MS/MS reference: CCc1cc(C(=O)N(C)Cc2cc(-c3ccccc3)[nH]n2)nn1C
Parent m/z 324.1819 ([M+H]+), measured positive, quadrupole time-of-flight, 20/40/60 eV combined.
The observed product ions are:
strong (>30%): 168.114 [C8H14N3O+] 157.077 [C10H9N2+] 137.072 [C7H9N2O+]
medium (5-30%): 324.183 [C18H22N5O+] 293.141 [C17H17N4O+] 128.063 127.055
weak (<5%): 122.048
